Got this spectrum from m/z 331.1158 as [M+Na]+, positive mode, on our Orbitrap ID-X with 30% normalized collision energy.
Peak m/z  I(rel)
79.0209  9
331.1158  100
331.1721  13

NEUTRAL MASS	308.1260
FORMULA	C16H20O6
